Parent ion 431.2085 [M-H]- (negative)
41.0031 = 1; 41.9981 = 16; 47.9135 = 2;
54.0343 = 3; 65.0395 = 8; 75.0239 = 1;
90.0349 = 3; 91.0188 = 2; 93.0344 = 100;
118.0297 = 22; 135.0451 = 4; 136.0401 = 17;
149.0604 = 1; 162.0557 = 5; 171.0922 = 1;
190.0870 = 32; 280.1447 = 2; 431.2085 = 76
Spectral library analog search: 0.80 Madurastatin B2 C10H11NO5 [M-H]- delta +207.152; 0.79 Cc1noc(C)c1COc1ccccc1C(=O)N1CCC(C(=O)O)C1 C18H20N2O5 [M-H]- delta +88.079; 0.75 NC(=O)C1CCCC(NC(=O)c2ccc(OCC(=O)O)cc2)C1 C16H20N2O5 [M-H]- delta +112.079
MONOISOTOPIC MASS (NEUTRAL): 432.2161
Formula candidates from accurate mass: C25H28N4O3 (-0.8 ppm), C16H36N2O9S (+3.8 ppm), C15H29ClF4N8 (+4.1 ppm), C14H31ClF2N8O3 (-4.2 ppm); 61 CHNOPSFCl formulas within 5 ppm
Neutral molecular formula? C25H28N4O3
Assigned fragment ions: 190.0870 C11H12NO2-, 136.0401 C7H6NO2-, 118.0297 C7H4NO-, 93.0344 C6H5O-, 41.9981 CNO-
Neutral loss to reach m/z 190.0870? C14H15N3O
Assigned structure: c1c(-c2ccc(C)cc2C)n[nH]c1C(=O)N1CCC(NC(=O)c2ccccc2OC)CC1
MS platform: Orbitrap ID-X, MSn scans merged into one pseudo-MS2
Collision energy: NCE 20/40/60 merged
